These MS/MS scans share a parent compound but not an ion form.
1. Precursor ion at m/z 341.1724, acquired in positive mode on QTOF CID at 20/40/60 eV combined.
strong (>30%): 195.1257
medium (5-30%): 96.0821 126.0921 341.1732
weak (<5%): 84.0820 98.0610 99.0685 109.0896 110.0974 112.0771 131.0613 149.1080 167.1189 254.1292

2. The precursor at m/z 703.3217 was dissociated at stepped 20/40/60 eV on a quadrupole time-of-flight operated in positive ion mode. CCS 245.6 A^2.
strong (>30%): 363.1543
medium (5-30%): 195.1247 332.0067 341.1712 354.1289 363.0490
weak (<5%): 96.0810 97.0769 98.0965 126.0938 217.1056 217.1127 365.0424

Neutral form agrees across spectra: 340.1651 from 341.1724 as [M+H]+, 340.1662 from 703.3217 as [2M+Na]+.
1. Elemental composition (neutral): C17H20N6O2
2. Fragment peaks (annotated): from the [M+H]+ precursor, 195.1257 C9H15N4O+; 126.0921 C7H12NO+; 110.0974 C7H12N+; 98.0610 C5H8NO+; 96.0821 C6H10N+
3. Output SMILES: c1ccccc1-c1noc(CN2CCCC(O)(Cn3ccnn3)C2)n1
4. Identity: 1-[(3-phenyl-1,2,4-oxadiazol-5-yl)methyl]-3-[(1H-1,2,3-triazol-1-yl)methyl]piperidin-3-ol
